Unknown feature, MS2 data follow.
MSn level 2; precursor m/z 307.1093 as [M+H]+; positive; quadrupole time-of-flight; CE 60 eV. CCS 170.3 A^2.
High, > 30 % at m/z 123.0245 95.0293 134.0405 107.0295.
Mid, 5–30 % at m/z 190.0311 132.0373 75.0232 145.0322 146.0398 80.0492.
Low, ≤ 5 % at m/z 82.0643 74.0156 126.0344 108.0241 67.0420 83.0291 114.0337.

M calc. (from [M+H]+): 307.1093 - 1.0073 = 306.1020 Da
formula_candidates=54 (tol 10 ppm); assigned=C15H15FN2O4; error=+1.4 ppm; rdbe=9
Assign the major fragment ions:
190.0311 C10H5FNO2+, loss of C5H11NO2
146.0398 C9H5FN+, loss of C6H11NO4
145.0322 C9H4FN+, loss of C6H12NO4
134.0405 C8H5FN+, loss of C7H11NO4
95.0293 C6H4F+, loss of C9H12N2O4
82.0643 C5H8N+, loss of C10H8FNO4
80.0492 C5H6N+, loss of C10H10FNO4
75.0232 C6H3+, loss of C9H13FN2O4
Portions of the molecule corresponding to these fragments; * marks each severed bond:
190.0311 *C(=O)c1cc(-c2ccc(F)cc2)on1
95.0293 *c1ccc(F)cc1
75.0232 *c1ccc(*)cc1
Record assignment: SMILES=O=C(c1cc(-c2ccc(F)cc2)on1)N1CC(O)CC1CO; formula=C15H15FN2O4
